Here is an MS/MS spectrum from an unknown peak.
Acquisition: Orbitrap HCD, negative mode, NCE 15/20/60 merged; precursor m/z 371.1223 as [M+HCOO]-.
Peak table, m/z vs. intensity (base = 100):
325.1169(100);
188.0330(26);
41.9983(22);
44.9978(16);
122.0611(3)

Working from [M+HCOO]-: M = 371.1223 - 44.9982 = 326.1241 Da.
30 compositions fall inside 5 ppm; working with C16H17F3N2O2 (-0.4 ppm; RDBE 8).
Annotated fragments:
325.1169 C16H16F3N2O2-, loss of formic acid from the adduct (CH2O2)
188.0330 C8H5F3NO-, loss of C9H13NO3
41.9983 CNO-, loss of C16H18F3NO3; cyanate
Fragment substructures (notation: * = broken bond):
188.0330 *NC(=O)c1cccc(C(F)(F)F)c1
Solution: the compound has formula C16H17F3N2O2 and SMILES Cn1cccc1C(O)CCNC(=O)c1cccc(C(F)(F)F)c1.
